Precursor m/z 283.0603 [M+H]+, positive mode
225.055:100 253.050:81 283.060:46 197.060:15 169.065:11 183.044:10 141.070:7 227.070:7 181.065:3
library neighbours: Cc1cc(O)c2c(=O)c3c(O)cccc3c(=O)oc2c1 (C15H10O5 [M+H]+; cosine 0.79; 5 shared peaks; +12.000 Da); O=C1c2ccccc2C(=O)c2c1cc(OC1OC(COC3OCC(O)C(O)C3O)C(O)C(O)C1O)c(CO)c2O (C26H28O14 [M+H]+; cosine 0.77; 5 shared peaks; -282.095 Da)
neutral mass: 282.0528
formula: C16H10O5
class: Isoflavonoids
np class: Shikimates and Phenylpropanoids / Isoflavonoids
smiles: O=c1c(-c2ccc3c(c2)OCO3)coc2cc(O)ccc12
name: Pseudobaptigenin
main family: Fabaceae
instrument: Orbitrap ID-X
collision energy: 45% (normalized)
